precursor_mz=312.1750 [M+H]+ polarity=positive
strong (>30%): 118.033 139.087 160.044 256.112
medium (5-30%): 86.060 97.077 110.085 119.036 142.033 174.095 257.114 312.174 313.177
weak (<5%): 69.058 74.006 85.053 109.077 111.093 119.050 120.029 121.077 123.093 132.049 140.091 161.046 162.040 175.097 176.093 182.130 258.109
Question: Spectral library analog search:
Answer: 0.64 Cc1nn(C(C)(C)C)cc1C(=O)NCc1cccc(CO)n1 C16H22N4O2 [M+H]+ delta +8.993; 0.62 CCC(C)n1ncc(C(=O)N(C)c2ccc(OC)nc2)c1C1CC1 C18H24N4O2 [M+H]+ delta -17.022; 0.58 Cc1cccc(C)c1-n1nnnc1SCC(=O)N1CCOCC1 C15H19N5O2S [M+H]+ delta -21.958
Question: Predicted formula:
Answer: C15H25N3O2S
Question: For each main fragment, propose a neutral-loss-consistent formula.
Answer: 256.112 C11H18N3O2S+, 139.087 C7H11N2O+, 118.033 C4H8NOS+
Question: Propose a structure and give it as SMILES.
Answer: Cc1n[nH]c(C)c1C1COCCN1C(=O)CSC(C)(C)C
Question: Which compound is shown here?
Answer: 2-(tert-butylsulfanyl)-1-[3-(3,5-dimethyl-1H-pyrazol-4-yl)morpholin-4-yl]ethan-1-one
Question: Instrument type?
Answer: Bruker timsTOF Pro 2
Question: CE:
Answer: stepped 20/40/60 eV
Question: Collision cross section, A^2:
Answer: 177.3
